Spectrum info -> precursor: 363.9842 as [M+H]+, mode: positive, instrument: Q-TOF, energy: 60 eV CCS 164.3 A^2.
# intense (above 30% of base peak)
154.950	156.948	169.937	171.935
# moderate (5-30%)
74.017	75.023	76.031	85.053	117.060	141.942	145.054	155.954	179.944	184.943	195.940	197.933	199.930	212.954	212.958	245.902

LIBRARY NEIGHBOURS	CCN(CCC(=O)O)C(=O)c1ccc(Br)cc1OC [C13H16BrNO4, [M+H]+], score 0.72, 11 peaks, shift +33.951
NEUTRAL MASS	362.9776
FORMULA	C12H14BrNO5S
FRAGMENTS	212.954 C8H6BrO2+, 169.937 C6H3BrO+, 154.950 C6H4Br+
GROUPS	ester, methoxy, sulfonamide, benzene ring, morpholine, aryl bromide
SMILES	COC(=O)c1cc(Br)ccc1S(=O)(=O)N1CCOCC1
